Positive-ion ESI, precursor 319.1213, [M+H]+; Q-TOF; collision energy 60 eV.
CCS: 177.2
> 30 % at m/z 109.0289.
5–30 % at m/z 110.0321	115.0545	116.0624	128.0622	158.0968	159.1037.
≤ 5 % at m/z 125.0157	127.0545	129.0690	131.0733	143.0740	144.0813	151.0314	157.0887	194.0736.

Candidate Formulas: C17H19ClN2O2 (+1.6 ppm), C12H24F2O3S2 (+1.7 ppm), C16H19N2O3P (+2.2 ppm), C10H16ClFN8O (+6.5 ppm), C12H17ClF2N6 (-9.8 ppm); 59 CHNOPSFCl formulas within 10 ppm
Formula: C17H19ClN2O2
Precursor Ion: C17H20ClN2O2+
Fragments: 159.1037 C11H13N+, 158.0968 C11H12N+, 157.0887 C11H11N+, 128.0622 C10H8+, 125.0157 C7H6Cl+, 116.0624 C9H8+, 115.0545 C9H7+, 109.0289 C6H5O2+
Name: N-[2-(4-chlorophenyl)-1-methylpyrrolidin-3-yl]-2-methylfuran-3-carboxamide
Smiles: Cc1occc1C(=O)NC1CCN(C)C1c1ccc(Cl)cc1
